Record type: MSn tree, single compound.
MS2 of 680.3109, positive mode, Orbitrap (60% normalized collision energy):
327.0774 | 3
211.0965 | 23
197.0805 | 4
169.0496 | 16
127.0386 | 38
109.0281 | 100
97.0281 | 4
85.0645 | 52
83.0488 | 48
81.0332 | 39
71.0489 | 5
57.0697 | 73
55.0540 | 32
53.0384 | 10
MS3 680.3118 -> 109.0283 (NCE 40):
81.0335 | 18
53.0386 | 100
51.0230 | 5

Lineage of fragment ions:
C30H50NO16+ -(C24H45NO14)-> C6H5O2+
Adduct: [M+NH4]+
Formula: C30H46O16
Class: Lipids and lipid-like molecules / Saccharolipids
Smiles: CC=C(C)C(=O)OC1C(OC2(COC(=O)CC(C)C)OC(COC(=O)C(C)C)C(OC(C)=O)C2O)OC(COC(C)=O)C(O)C1O
